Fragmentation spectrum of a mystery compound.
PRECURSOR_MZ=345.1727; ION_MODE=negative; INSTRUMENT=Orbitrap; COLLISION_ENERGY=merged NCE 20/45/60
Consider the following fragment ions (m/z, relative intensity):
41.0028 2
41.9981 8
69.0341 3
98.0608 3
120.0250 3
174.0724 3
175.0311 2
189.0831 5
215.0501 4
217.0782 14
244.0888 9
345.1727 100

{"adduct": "[M-H]-", "formula": "C18H23FN4O2", "smiles": "CCCc1c(NC(=O)N2CCC(O)CC2)cnn1-c1cccc(F)c1"}
